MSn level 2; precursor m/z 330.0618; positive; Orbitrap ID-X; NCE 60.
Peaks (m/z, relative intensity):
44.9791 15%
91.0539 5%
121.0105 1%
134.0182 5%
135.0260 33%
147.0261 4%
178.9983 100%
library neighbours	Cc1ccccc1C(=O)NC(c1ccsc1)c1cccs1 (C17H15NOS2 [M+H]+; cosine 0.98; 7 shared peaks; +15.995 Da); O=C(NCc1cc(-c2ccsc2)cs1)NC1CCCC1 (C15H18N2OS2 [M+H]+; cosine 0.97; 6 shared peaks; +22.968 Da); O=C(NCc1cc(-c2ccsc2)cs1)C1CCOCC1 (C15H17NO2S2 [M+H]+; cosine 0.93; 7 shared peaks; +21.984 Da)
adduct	[M+H]+
formula	C17H15NO2S2
rdbe	11
smiles	c1ccsc1C(NC(=O)c1ccc(OC)cc1)c1ccsc1
